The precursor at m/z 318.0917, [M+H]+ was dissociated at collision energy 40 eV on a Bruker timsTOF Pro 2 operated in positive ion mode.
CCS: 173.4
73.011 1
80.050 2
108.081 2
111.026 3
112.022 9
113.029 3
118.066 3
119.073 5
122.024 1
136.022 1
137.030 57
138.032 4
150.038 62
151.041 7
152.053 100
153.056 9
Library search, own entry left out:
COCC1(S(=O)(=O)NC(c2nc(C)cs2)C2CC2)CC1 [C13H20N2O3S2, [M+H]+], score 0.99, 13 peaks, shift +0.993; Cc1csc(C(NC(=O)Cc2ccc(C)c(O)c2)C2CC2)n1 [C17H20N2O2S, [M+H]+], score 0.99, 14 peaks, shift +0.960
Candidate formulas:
C15H15N3O3S (+3.2 ppm), C7H11F4N7O3 (-4.8 ppm), C13H17FNO5P (+5.0 ppm), C15H15F4NS (-5.4 ppm), C11H19Cl2F2N3O (-9.1 ppm); 60 CHNOPSFCl formulas within 10 ppm
Empirical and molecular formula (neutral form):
C15H15N3O3S
Structural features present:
carboxylic acid; amide; pyridine; thiazole
Deduced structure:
Cc1csc(C(NC(=O)c2cccc(C(=O)O)n2)C2CC2)n1
